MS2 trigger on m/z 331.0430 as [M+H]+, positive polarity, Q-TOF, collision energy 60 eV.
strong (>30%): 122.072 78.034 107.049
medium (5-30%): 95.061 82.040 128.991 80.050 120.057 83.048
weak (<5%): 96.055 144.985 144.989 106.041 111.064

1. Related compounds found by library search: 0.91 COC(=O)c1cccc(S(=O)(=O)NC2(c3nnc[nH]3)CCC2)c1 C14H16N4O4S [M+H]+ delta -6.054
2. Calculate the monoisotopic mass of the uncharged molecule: 330.0354
3. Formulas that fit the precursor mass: C12H12ClFN4O2S (+1.1 ppm), C9H11Cl2F3N6 (-5.2 ppm), C14H10ClF3N2O2 (-7.8 ppm); 113 CHNOPSFCl formulas within 10 ppm
4. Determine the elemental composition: C12H12ClFN4O2S
5. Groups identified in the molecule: sulfonamide; benzene ring; aryl fluoride; aryl chloride
6. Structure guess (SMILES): O=S(=O)(NC1(c2nnc[nH]2)CCC1)c1ccc(F)cc1Cl
